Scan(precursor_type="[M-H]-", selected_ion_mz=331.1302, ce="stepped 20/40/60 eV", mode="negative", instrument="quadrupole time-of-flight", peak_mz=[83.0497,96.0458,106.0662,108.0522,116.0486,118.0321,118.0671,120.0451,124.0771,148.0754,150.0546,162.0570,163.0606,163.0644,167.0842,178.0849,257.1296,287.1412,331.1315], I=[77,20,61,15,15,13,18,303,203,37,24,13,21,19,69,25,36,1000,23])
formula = C17H20N2O5
precursor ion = C17H19N2O5-
fragments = 287.1412 C16H19N2O3-; 257.1296 C15H17N2O2-; 167.0842 C8H11N2O2-; 148.0754 C9H10NO-; 124.0771 C7H10NO-; 120.0451 C7H6NO-; 106.0662 C7H8N-
rdbe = 9
smiles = COc1ccc(CNC(=O)CCc2c(C)noc2C)cc1C(=O)O
